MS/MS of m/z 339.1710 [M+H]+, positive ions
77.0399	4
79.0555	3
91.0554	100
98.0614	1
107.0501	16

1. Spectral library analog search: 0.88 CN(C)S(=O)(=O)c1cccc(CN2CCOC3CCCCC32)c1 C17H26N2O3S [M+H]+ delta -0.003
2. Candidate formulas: C17H23FN2O4 (-1.4 ppm), C20H22N2O3 (+2.0 ppm), C18H27O4P (-2.9 ppm), C13H27FN4OS2 (+8.0 ppm), C13H27N2O6P (+9.0 ppm); 46 CHNOPSFCl formulas within 10 ppm
3. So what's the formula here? C20H22N2O3
4. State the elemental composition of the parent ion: C20H23N2O3+
5. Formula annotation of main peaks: 107.0501 C7H7O+, 91.0554 C7H7+, 79.0555 C6H7+, 77.0399 C6H5+
6. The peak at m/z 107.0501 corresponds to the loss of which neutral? C13H16N2O2
7. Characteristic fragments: 91.0554 = benzyl/tropylium; 77.0399 = phenyl
8. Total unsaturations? 11
9. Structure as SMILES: O=C1CC(CNC(=O)Cc2ccccc2O)CN1Cc1ccccc1
10. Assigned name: N-[(1-benzyl-5-oxopyrrolidin-3-yl)methyl]-2-(2-hydroxyphenyl)acetamide
11. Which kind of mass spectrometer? Bruker timsTOF Pro 2
12. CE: 60 eV
13. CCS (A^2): 176.2
